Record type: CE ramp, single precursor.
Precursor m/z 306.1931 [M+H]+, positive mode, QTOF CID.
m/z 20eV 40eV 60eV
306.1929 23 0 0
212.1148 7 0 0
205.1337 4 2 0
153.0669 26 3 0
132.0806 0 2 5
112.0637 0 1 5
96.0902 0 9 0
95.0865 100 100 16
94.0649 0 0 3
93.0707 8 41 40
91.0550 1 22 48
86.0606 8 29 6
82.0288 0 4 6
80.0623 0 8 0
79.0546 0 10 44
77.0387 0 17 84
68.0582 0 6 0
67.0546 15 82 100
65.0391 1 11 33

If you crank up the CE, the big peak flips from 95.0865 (C7H11+) to 67.0546 (C5H7+).
1. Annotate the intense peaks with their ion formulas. 95.0865 C7H11+, 93.0707 C7H9+, 91.0550 C7H7+, 86.0606 C4H8NO+, 79.0546 C6H7+, 77.0387 C6H5+, 67.0546 C5H7+, 65.0391 C5H5+
2. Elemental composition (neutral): C15H23N5O2
3. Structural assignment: CN(C)C(=O)Cn1cc(C(=O)N(C)C(C2CC2)C2CC2)nn1
4. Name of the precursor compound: N-(dicyclopropylmethyl)-1-[(dimethylcarbamoyl)methyl]-N-methyl-1H-1,2,3-triazole-4-carboxamide
